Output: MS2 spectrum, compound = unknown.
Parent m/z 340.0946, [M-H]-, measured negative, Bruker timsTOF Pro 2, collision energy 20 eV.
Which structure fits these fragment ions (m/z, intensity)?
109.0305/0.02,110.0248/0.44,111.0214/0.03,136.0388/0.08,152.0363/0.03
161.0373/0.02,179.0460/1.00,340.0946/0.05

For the [M-H]- case the neutral comes to 340.0946 + 1.0073 = 341.1019 Da.
10 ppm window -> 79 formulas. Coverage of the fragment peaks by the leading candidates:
C10H15N9O3S +0.1 ppm, 100%
C14H16FN3O6 -1.3 ppm, 100%
C17H15N3O5 +2.1 ppm, 100%
C15H20NO6P -2.8 ppm, 100%
Rather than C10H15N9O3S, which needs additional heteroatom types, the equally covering C17H15N3O5 is selected (+2.1 ppm, RDBE 12).
The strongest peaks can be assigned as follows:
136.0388 C7H6NO2-, loss of C10H8N2O3
110.0248 C5H4NO2-, loss of C12H10N2O3
Likely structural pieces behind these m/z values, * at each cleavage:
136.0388 *C(C)NC(=O)c1ccoc1
110.0248 *NC(=O)c1ccoc1
The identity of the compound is COC(=O)c1ccc(-c2noc(C(C)NC(=O)c3ccoc3)n2)cc1, formula C17H15N3O5.
